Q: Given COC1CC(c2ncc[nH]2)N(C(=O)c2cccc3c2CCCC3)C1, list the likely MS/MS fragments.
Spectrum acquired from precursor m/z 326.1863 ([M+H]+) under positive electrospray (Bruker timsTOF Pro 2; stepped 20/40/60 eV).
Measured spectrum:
m/z	int	label
91.055	0.32	C7H7+
110.086	0.06	C6H10N2+
116.058	0.04
116.063	0.10	C9H8+
119.061	0.02	C7H7N2+
131.085	0.45	C10H11+
133.104	0.06	C10H13+
159.081	1.00	C11H11O+
227.120	0.05
258.148	0.05
326.186	0.32
CCS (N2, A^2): 178.2
